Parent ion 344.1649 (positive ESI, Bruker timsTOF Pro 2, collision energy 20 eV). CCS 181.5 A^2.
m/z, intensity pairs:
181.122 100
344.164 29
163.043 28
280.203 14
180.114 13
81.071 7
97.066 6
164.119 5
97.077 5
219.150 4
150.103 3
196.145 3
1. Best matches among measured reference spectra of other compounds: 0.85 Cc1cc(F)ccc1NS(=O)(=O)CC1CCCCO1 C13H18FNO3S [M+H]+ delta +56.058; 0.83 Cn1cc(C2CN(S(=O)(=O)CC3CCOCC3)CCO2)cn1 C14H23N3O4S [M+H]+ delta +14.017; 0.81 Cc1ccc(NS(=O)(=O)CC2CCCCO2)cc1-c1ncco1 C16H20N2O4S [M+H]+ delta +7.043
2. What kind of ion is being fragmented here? [M+H]+
3. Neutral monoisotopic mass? 343.1566
4. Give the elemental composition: C15H25N3O4S
5. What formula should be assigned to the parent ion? C15H26N3O4S+
6. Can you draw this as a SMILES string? CCn1cc(C2CN(S(=O)(=O)CCC3CCCO3)CCO2)cn1
7. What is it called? 2-(1-ethyl-1H-pyrazol-4-yl)-4-[2-(oxolan-2-yl)ethanesulfonyl]morpholine
